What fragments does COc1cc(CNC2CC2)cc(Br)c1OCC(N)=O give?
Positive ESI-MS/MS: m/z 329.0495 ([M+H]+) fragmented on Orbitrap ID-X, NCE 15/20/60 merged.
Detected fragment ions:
s [30-100%]: 214.970 [C8H8BrO2+],271.992 [C10H11BrNO3+]
m [5-30%]: 58.029 [C2H4NO+],199.947 [C7H5BrO2+],213.986 [C8H9BrNO+]
w [0-5%]: 65.038,121.028
